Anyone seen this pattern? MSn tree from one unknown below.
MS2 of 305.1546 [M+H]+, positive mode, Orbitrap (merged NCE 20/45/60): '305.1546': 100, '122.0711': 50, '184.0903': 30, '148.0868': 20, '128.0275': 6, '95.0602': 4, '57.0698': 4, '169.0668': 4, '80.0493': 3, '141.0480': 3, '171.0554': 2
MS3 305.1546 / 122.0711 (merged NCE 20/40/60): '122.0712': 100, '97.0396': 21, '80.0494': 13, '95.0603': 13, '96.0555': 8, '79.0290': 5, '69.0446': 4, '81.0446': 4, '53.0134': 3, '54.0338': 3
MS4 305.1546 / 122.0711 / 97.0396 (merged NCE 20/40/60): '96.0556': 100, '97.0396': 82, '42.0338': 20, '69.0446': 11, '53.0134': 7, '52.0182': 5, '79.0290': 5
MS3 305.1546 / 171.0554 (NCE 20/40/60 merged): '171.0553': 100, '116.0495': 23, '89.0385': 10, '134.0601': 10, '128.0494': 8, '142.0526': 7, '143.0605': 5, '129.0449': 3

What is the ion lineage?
C14H21N6S+, minus C8H13N3S gives C6H8N3+
{"formula": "C14H20N6S", "smiles": "CC(C)(C)c1nnc(N2CCN(c3ncccn3)CC2)s1"}
